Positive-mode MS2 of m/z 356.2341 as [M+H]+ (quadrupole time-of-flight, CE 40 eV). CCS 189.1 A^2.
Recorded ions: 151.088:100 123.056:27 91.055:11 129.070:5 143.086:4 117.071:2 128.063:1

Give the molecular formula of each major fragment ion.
151.088 C8H11N2O+; 143.086 C11H11+; 129.070 C10H9+; 123.056 C6H7N2O+; 91.055 C7H7+
Precursor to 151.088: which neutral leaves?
C13H19NO
Which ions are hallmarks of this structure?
91.055 = benzyl/tropylium
Proposed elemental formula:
C21H29N3O2
What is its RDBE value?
9
Annotated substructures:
amide; alcohol; benzene ring; piperidine; pyrazole
What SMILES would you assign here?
CCn1nc(C)c(C(=O)N2CCC(CO)(Cc3ccccc3)CC2)c1C
